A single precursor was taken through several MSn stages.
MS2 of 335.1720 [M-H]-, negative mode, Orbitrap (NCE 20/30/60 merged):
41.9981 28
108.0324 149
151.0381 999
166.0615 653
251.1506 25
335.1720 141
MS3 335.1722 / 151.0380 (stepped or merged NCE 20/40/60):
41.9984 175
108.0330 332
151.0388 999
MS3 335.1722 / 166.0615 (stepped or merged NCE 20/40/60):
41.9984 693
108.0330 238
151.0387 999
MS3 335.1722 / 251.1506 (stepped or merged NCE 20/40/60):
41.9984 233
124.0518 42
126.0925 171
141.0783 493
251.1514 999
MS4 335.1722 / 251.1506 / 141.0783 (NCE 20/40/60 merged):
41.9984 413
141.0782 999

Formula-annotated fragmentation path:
C16H23N4O4-, minus C10H18NO2 gives C6H5N3O2-
C16H23N4O4-, minus C9H15NO2 gives C7H8N3O2-
C16H23N4O4-, minus C4H4O2 gives C12H19N4O2-
Formula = C16H24N4O4
Smiles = c1c(NC(=O)NC2CC(C)(C)OC2(C)C)cnc(OC)c1C(N)=O
